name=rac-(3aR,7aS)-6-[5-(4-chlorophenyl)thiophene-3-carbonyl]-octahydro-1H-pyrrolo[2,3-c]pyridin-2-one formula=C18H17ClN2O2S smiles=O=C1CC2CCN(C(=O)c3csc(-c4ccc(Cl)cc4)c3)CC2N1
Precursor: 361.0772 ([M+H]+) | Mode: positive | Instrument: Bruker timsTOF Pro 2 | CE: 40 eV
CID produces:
# over 30%
220.9831
# 5 to 30%
149.0158	192.9879
# up to 5%
158.0191
CCS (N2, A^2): 188.1
